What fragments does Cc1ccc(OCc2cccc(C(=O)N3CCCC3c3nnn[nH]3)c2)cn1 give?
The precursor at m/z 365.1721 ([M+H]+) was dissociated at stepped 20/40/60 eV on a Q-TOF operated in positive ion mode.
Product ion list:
Large [> 30 %]: 90.047 [C7H6+] / 118.042 / 226.087 [C14H12NO2+] / 295.145 [C18H19N2O2+] / 365.172 [C19H21N6O2+]. Medium [5–30 %]: 89.039 [C7H5+] / 244.098 / 309.160. Small [≤ 5 %]: 159.056 / 198.092 [C13H12NO+] / 199.099.
